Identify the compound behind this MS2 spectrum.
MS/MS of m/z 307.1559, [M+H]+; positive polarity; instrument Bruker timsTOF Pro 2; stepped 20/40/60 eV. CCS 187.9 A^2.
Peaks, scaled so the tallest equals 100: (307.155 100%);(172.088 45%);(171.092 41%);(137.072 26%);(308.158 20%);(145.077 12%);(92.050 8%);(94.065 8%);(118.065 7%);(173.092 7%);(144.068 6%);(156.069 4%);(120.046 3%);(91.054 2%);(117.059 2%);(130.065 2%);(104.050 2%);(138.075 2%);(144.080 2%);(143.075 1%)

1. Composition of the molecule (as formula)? C18H18N4O
2. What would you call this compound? N-{1-[4-(1H-imidazol-1-yl)phenyl]ethyl}-6-methylpyridine-3-carboxamide
3. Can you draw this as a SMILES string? Cc1ccc(C(=O)NC(C)c2ccc(-n3ccnc3)cc2)cn1
